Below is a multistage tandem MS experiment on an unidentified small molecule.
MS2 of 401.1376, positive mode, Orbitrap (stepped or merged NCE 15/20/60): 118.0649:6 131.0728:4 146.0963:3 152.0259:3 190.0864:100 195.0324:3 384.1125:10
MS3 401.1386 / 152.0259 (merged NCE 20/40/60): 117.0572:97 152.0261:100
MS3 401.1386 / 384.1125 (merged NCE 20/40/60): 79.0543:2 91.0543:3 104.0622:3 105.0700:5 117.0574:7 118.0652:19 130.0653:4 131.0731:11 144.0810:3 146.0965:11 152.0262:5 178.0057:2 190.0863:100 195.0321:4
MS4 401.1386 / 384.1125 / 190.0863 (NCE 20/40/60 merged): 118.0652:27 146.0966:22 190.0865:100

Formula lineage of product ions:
C20H22ClN4O3+, minus C12H15N3O3 gives C8H7ClN+
C20H22ClN4O3+, minus H3N gives C20H19ClN3O3+, minus C9H7ClN2O gives C11H12NO2+
ADDUCT: [M+NH4]+
FORMULA: C20H18ClN3O3
SMILES: CC(NC(=O)c1cc2cc(Cl)ccc2[nH]1)c1cccc(N2CCOC2=O)c1
